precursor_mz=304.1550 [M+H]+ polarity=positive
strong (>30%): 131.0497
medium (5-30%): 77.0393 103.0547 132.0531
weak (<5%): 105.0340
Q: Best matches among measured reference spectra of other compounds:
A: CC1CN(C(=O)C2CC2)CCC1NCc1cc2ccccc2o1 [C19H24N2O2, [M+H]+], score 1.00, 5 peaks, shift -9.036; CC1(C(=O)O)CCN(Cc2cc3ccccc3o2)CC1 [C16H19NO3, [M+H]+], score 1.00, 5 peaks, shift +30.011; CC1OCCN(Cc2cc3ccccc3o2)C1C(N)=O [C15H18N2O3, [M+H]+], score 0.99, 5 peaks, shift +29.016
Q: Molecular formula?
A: C17H21NO4
Q: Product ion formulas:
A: 131.0497 C9H7O+; 103.0547 C8H7+; 77.0393 C6H5+
Q: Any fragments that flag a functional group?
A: 77.0393 = phenyl
Q: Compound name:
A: 3-{[(1-benzofuran-2-yl)methyl]amino}-2-(oxan-4-yl)propanoic acid
Q: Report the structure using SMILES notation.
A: C(=O)(O)C(CNCc1cc2ccccc2o1)C1CCOCC1
Q: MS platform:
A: Bruker timsTOF Pro 2
Q: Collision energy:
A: 20/40/60 eV combined
Q: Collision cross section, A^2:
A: 172.5
